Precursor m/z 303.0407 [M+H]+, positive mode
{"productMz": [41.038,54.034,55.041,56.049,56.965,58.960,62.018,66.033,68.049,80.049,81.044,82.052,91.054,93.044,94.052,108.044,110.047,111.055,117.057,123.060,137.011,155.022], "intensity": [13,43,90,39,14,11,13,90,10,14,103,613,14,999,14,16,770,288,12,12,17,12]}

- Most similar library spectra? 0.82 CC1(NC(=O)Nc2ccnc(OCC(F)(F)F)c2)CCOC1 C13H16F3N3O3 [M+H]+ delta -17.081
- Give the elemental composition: C12H9F3N2O2S
- Calculated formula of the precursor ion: C12H10F3N2O2S+
- m/z 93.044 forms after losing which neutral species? C7H5F3O2S
- What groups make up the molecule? sulfone, benzene ring, pyridine, trifluoromethyl
- Enter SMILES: Nc1cccnc1S(=O)(=O)c1cccc(C(F)(F)F)c1
- Which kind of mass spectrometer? Orbitrap ID-X
- Which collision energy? NCE 60%
